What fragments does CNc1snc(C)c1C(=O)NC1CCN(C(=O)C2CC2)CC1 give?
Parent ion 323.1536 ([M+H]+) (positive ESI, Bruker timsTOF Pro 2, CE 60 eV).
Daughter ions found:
67.0051	3
69.0336	6
69.9748	11
70.9824	13
74.0059	36
81.0212	2
82.0287	76
84.0810	24
84.9742	34
86.0059	100
88.0020	5
100.0212	3
114.0012	50
126.0004	2
127.0321	2
128.0166	11
129.0479	4
155.0277	87
